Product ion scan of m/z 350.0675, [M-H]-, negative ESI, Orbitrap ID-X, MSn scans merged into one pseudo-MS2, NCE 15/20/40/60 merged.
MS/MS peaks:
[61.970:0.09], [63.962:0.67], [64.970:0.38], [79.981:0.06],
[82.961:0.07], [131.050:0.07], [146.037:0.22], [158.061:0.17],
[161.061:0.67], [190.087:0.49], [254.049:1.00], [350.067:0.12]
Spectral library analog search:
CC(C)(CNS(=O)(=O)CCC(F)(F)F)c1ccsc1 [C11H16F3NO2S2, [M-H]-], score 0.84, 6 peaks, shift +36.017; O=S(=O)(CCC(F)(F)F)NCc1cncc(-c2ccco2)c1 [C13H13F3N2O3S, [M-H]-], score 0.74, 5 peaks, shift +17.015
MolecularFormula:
C14H16F3NO4S
Determine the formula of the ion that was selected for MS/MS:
C14H15F3NO4S-
Can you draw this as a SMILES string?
COC(CNS(=O)(=O)CCC(F)(F)F)c1cc2ccccc2o1
